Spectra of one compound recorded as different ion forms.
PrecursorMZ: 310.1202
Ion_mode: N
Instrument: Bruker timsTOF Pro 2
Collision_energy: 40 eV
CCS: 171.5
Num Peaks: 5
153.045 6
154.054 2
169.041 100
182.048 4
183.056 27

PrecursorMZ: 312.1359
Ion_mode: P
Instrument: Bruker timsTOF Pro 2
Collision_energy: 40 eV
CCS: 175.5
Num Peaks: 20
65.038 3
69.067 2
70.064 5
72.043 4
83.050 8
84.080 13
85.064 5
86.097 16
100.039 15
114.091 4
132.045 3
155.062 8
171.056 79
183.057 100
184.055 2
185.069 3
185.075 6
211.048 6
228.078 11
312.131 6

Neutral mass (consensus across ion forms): 311.1275 from 310.1202 as [M-H]-, 311.1286 from 312.1359 as [M+H]+
FORMULA	C17H17N3O3
FRAGMENTS	from the [M-H]- precursor, 183.056 C11H7N2O-; 182.048 C11H6N2O-; 169.041 C10H5N2O-; 153.045 C10H5N2-
SMILES	N#Cc1cn(CC(=O)NCC2CCCO2)c2ccccc2c1=O
NAME	2-(3-cyano-4-oxo-1,4-dihydroquinolin-1-yl)-N-[(oxolan-2-yl)methyl]acetamide
